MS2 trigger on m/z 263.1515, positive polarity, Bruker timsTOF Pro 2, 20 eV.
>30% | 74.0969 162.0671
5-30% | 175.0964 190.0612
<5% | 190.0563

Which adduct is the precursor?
[M+H]+
Formula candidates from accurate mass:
C10H19FN4O3 (+0.4 ppm), C11H23N2O3P (-1.5 ppm), C13H18N4O2 (+4.8 ppm), C8H16F2N8 (-9.1 ppm), C8H18F4N4O (+9.7 ppm); 11 CHNOPSFCl formulas within 10 ppm
MolecularFormula:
C13H18N4O2
Please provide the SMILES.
CCN(CC)C(=O)C(C)NC(=O)c1cc(C#N)c[nH]1
